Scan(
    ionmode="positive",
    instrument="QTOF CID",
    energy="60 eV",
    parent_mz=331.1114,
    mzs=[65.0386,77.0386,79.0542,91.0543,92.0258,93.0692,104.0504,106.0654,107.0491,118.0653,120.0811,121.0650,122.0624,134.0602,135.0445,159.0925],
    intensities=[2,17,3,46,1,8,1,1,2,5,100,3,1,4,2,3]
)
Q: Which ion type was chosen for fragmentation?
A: [M+H]+
Q: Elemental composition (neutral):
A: C17H18N2O3S
Q: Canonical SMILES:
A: c1(C)cccc(N(CCC#N)S(=O)(=O)c2ccccc2OC)c1
